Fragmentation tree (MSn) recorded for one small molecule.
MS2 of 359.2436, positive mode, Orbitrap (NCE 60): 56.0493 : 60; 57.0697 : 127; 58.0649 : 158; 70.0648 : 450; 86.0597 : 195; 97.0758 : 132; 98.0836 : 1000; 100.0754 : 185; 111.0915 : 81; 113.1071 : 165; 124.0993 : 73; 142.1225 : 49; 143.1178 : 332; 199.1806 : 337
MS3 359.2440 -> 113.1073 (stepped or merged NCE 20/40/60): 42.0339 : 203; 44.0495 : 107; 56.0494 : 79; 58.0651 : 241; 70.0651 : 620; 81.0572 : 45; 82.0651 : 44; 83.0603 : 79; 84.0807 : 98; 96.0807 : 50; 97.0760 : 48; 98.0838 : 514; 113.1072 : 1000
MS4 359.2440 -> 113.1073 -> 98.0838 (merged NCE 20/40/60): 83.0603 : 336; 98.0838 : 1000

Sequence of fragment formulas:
C20H31N4O2+ -(C14H18N2O2)-> C6H13N2+ -(CH3)-> C5H10N2+
Ionized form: [M+H]+
What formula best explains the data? C20H30N4O2
What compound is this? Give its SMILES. Cc1ccc(-c2noc(CN3CCN(CC(O)C(C)(C)C)CC3)n2)cc1
